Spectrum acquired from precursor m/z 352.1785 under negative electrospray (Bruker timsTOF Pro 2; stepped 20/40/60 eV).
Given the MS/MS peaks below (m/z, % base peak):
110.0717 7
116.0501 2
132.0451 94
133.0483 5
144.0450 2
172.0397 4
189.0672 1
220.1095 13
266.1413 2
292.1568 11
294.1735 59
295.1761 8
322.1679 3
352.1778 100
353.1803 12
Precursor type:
[M-H]-
Mass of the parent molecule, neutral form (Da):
353.1852
PRECURSOR_FORMULA:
C19H22N5O2-
Annotated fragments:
322.1679 C18H20N5O-, 294.1735 C17H20N5-, 292.1568 C17H18N5-, 220.1095 C11H14N3O2-, 172.0397 C10H6NO2-, 132.0451 C8H6NO-, 110.0717 C5H8N3-
Formula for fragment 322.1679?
C18H20N5O-
Neutral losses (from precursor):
CH2O (formaldehyde) to 322.1679
What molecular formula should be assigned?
C19H23N5O2
What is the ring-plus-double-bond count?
11
What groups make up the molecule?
amide; nitrile; benzene ring
Translate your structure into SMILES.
N(C(=O)COc1ccc(CC#N)cc1)C1CCCn2nc(C(C)C)nc21
Molecule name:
2-[4-(cyanomethyl)phenoxy]-N-[2-(propan-2-yl)-5H,6H,7H,8H-[1,2,4]triazolo[1,5-a]pyridin-8-yl]acetamide
